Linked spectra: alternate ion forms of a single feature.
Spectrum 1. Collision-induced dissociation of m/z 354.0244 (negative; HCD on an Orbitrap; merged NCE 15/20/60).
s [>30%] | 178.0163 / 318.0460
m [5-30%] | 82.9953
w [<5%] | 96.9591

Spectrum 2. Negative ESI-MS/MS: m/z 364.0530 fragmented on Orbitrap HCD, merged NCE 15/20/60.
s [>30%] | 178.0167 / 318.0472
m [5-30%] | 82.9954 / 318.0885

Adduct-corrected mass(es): 319.0550 from 354.0244 as [M+Cl]-, 319.0548 from 364.0530 as [M+HCOO]-.
Formula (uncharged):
C15H14ClN3OS
Major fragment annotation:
from the [M+HCOO]- precursor, 318.0472 C15H13ClN3OS-
Enter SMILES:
OC(CCNc1ncnc2ccc(Cl)cc12)c1ccsc1
